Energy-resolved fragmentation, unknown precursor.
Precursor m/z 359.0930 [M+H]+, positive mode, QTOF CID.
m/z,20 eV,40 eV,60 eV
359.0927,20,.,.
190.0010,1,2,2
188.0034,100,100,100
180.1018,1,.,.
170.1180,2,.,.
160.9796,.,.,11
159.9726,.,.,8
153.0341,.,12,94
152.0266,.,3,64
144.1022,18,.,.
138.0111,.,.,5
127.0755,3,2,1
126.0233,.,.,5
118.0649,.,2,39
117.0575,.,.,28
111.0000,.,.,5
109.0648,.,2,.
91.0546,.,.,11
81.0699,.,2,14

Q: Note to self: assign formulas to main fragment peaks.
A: 188.0034 C8H8Cl2N+; 160.9796 C9H2ClO+; 152.0266 C8H7ClN+; 144.1022 C7H14NO2+; 118.0649 C8H8N+; 117.0575 C8H7N+; 91.0546 C7H7+; 81.0699 C6H9+
Q: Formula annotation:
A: C16H20Cl2N2O3
Q: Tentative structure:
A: CC(Nc1ccc(Cl)cc1Cl)C(=O)NC1CCC(C(=O)O)CC1
